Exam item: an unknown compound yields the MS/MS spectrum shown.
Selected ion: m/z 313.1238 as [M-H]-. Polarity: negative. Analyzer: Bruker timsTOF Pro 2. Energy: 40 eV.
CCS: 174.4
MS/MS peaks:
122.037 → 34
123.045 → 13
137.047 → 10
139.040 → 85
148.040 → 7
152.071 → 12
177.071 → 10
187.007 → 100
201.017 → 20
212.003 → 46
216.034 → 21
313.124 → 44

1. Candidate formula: C14H22N2O4S
2. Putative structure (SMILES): COc1cc(OC)cc(S(=O)(=O)NC2CCCNC2C)c1
